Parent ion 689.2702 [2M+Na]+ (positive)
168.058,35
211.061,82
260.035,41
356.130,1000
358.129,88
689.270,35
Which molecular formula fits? C18H23NO3S
Assigned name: 4-(cyclohexylmethanesulfinylmethyl)-2-(4-methoxyphenyl)-1,3-oxazole
Structural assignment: COc1ccc(-c2nc(CS(=O)CC3CCCCC3)co2)cc1
Which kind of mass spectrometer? Bruker timsTOF Pro 2
Which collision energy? stepped 20/40/60 eV
CCS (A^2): 261.9
